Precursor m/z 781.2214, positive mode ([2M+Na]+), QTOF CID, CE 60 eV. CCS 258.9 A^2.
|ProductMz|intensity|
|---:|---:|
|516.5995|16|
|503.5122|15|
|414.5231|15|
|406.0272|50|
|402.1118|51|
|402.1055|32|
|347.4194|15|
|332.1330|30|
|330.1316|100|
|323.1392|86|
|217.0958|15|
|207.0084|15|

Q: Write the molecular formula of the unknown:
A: C20H17N3O5
Q: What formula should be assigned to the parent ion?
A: C40H34N6NaO10+
Q: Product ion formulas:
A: 402.1055 C20H17N3NaO5+
Q: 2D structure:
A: c1(-c2ccccc2)noc(C2COCCN2C(=O)c2ccc3c(c2)OCO3)n1
